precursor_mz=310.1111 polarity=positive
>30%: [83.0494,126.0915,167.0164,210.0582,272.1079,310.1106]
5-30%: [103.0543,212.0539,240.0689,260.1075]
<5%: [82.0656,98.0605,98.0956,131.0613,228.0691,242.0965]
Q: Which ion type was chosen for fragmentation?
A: [M+H]+
Q: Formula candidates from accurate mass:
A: C15H19NO4S (+1.1 ppm), C12H20FNO5S (-2.6 ppm), C8H16FN7O3S (+6.1 ppm), C19H11N5 (+7.7 ppm); 43 CHNOPSFCl formulas within 10 ppm
Q: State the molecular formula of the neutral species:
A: C15H19NO4S
Q: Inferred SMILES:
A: C=Cc1ccc(S(=O)(=O)N2CCOCC23CCOC3)cc1
Q: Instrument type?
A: Bruker timsTOF Pro 2
Q: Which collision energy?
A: 20 eV
Q: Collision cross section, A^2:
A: 166.0
